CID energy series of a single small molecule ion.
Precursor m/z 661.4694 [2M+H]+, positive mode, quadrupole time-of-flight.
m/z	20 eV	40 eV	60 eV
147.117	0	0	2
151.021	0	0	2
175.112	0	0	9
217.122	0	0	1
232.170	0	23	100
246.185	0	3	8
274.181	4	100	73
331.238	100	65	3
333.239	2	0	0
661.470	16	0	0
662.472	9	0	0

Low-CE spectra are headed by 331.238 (C20H31N2O2+); high-CE spectra are headed by 232.170 (C15H22NO+).
- Major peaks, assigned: 331.238 C20H31N2O2+; 274.181 C17H24NO2+; 232.170 C15H22NO+
- Composition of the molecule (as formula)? C20H30N2O2
- SMILES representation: O=C(CC12CC3CC(C1)CC(CC(=O)NC1CC1)(C3)C2)NC1CC1
